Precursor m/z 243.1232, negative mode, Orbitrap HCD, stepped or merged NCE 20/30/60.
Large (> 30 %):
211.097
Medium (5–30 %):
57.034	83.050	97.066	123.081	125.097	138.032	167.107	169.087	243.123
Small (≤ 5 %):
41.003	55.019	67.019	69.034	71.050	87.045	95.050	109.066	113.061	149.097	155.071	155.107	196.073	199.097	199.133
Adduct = [M-H]-
Neutral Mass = 244.1311
Precursor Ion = C12H19O5-
Fragments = 211.097 C11H15O4-, 167.107 C10H15O2-, 123.081 C8H11O-
Neutral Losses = CH4O (methanol) to 211.097
Formula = C12H20O5
Rdbe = 3
Class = Organic acids and derivatives > Hydroxy acids and derivatives > Medium-chain hydroxy acids and derivatives
Np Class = Fatty acids > Fatty Acids and Conjugates
Groups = carboxylic acid, ester, alcohol, methoxy
Name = 8-hydroxy-3-methoxycarbonyl-2-methylidenenonanoic acid
Smiles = C=C(C(=O)O)C(CCCCC(C)O)C(=O)OC
Reported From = Apiospora montagnei
